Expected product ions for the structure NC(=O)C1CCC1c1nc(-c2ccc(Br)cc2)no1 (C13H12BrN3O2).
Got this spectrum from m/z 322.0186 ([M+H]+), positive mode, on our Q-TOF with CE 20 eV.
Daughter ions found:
ions <- data.frame(x = c(81.035, 98.061, 126.056, 196.972, 226.076, 276.998, 304.993, 322.017),
  h = c(10, 100, 24, 3, 6, 6, 5, 3))
